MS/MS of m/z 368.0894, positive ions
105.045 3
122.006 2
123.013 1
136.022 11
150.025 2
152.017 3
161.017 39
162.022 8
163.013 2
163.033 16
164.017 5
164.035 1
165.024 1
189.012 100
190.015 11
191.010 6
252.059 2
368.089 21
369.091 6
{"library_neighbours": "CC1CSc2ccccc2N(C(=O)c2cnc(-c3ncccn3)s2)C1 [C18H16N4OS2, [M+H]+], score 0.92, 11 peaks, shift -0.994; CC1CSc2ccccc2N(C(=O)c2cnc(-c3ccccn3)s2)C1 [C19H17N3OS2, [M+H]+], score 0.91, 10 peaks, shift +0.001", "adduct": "[M+H]+", "candidate_formulas": "C12H14F4N5O2P (0.0 ppm), C19H17N3OS2 (+2.2 ppm), C15H23ClFNO2S2 (-5.9 ppm); 135 CHNOPSFCl formulas within 10 ppm", "formula": "C19H17N3OS2", "precursor_ion": "C19H18N3OS2+", "fragments": "189.012 C9H5N2OS+, 164.017 C8H6NOS+, 163.033 C8H7N2S+, 161.017 C8H5N2S+, 136.022 C7H6NS+", "smiles": "CC1CCN(C(=O)c2cnc(-c3ccccn3)s2)c2ccccc2S1", "instrument": "Bruker timsTOF Pro 2", "collision_energy": "40 eV", "ccs": "183.7"}
